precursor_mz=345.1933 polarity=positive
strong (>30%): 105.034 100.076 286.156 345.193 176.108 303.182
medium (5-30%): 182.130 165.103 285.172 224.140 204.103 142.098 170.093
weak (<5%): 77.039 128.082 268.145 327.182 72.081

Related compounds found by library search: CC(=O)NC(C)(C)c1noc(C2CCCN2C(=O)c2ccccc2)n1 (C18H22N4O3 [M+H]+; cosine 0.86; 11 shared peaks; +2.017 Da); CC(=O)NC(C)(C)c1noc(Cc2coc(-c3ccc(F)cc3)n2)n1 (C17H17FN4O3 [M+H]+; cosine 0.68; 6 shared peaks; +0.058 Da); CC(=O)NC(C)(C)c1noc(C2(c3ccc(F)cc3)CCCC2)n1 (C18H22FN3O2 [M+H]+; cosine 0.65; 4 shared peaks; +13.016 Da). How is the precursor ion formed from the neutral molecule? [M+H]+. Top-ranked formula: C18H24N4O3. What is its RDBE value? 9. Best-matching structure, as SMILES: CC(=O)NC(C)(C)c1noc(C(NC(=O)c2ccccc2)C(C)C)n1. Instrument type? Bruker timsTOF Pro 2. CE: 20 eV. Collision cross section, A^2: 183.3.
